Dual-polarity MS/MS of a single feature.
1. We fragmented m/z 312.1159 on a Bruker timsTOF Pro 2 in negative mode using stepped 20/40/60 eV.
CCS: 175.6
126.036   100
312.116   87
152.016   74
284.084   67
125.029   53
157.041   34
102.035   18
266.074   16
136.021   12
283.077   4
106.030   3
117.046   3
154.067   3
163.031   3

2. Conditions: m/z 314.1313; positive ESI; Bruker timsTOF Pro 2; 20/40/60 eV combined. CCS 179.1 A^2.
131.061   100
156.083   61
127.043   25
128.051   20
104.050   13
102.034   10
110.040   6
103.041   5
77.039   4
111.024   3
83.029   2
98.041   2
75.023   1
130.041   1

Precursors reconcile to 313.1232 from 312.1159 as [M-H]-, 313.1240 from 314.1313 as [M+H]+.
1. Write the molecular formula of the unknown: C17H16FN3O2
2. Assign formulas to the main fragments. from the [M-H]- precursor, 284.084 C15H11FN3O2-, 157.041 C9H5N2O-, 152.016 C7H3FNO2-, 126.036 C6H5FNO-, 125.029 C6H4FNO-
3. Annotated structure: CCOc1cc(F)ccc1NC(=O)CNc1ccc(C#N)cc1
